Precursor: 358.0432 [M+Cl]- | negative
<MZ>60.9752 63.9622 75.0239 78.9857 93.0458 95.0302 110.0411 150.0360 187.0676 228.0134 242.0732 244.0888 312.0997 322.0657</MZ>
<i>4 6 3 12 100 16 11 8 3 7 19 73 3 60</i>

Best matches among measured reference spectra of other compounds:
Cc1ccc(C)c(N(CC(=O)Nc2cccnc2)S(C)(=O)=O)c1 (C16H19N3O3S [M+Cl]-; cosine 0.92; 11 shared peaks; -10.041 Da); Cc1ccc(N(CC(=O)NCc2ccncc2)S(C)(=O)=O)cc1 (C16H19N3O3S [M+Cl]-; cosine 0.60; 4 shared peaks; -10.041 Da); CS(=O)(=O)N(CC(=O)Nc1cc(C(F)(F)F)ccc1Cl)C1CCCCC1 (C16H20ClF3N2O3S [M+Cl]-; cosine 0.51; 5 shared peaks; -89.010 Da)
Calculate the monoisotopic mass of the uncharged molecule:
323.0740
What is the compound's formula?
C14H14FN3O3S
Top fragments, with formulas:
322.0657 C14H13FN3O3S-; 244.0888 C13H11FN3O-; 242.0732 C13H9FN3O-; 150.0360 C8H5FNO-; 110.0411 C6H5FN-; 95.0302 C6H4F-; 93.0458 C5H5N2-; 78.9857 CH3O2S-
Substructures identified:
amide, aniline nitrogen, sulfonamide, benzene ring, pyridine, aryl fluoride
Identify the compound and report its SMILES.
CS(=O)(=O)N(CC(=O)Nc1cccnc1)c1cccc(F)c1
Instrument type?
Orbitrap ID-X, MSn scans merged into one pseudo-MS2
CE:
stepped or merged NCE 15/20/40/60
